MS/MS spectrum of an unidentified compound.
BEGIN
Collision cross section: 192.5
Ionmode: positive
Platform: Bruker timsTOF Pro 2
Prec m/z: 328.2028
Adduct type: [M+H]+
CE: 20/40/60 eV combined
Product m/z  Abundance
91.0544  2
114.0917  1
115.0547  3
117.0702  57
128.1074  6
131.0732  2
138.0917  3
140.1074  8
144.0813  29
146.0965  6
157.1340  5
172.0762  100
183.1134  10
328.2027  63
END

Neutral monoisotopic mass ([M+H]+): 328.2028 - 1.0073 = 327.1955 Da
Entry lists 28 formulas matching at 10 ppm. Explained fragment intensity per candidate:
C10H27FN7O2P +2.2 ppm, 66%
C19H25N3O2 +2.6 ppm, 100%
C14H26ClN7 +5.2 ppm, 72%
The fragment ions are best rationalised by C19H25N3O2 (delta +2.6 ppm, RDBE 9).
Fragment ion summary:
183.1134 C9H15N2O2+, loss of C10H11N
172.0762 C11H10NO+, loss of C8H16N2O
157.1340 C8H17N2O+, loss of C11H9NO
146.0965 C10H12N+, loss of C9H14N2O2
144.0813 C10H10N+, loss of C9H16N2O2
140.1074 C8H14NO+, loss of C11H12N2O
128.1074 C7H14NO+, loss of C12H12N2O
Substructure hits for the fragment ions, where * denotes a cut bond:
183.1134 *C(=O)NCC1CN(C2CC2)CCO1
172.0762 *C(=O)c1cc2c(C)c(C)ccc2[nH]1
157.1340 *NCC1CN(C2CC2)CCO1
146.0965 *c1cc2c(C)c(C)ccc2[nH]1
Taken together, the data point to N-[(4-cyclopropylmorpholin-2-yl)methyl]-4,5-dimethyl-1H-indole-2-carboxamide (C19H25N3O2; Cc1c(C)ccc2[nH]c(C(=O)NCC3CN(C4CC4)CCO3)cc12).
